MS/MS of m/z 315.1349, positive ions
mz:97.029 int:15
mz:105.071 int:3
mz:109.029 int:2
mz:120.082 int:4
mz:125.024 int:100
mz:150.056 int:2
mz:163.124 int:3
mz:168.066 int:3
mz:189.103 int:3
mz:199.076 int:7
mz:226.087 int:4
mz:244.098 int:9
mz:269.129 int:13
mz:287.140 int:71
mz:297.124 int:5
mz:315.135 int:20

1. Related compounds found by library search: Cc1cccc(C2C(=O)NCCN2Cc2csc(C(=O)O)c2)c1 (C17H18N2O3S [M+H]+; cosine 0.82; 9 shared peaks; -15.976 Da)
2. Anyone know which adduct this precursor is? [M+H]+
3. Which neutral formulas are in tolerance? C18H14N6 (-1.2 ppm), C17H18N2O4 (+3.1 ppm), C12H24FO6P (-5.8 ppm); 48 CHNOPSFCl formulas within 10 ppm
4. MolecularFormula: C17H18N2O4
5. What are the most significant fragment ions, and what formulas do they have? 287.140 C16H19N2O3+; 125.024 C6H5O3+; 97.029 C5H5O2+
6. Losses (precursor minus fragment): CO (carbon monoxide) to 287.140
7. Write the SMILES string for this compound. Cc1cccc(C2C(=O)NCCN2Cc2occc2C(=O)O)c1
8. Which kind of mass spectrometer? Bruker timsTOF Pro 2
9. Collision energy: 20/40/60 eV combined
10. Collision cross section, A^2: 170.4
